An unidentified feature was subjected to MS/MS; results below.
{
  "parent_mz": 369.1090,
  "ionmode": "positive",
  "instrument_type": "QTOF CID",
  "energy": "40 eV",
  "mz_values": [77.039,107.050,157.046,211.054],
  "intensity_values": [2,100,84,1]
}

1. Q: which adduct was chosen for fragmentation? [M+H]+
2. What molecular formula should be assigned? C17H18F2N2O3S
3. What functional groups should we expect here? aniline nitrogen, sulfonamide, benzene ring
4. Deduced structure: NS(=O)(=O)c1ccc2c(c1)N(Cc1ccc(OC(F)F)cc1)CCC2
5. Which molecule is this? 1-{[4-(difluoromethoxy)phenyl]methyl}-1,2,3,4-tetrahydroquinoline-7-sulfonamide
